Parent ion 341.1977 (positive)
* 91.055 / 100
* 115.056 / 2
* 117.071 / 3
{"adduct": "[M+H]+", "candidate_formulas": "C19H24N4O2 (+1.5 ppm), C9H22F2N10O2 (+2.6 ppm), C11H29ClN8S (-5.9 ppm), C13H29ClN4O4 (+7.9 ppm), C7H21F5N10 (+9.8 ppm); 39 CHNOPSFCl formulas within 10 ppm", "formula": "C19H24N4O2", "groups": "amide, alcohol, benzene ring, pyrrolidine", "smiles": "O=C(N1CCC(O)(Cn2ccnn2)C1)C1(Cc2ccccc2)CCC1", "instrument": "Bruker timsTOF Pro 2", "collision_energy": "60 eV", "ccs": "176.4"}
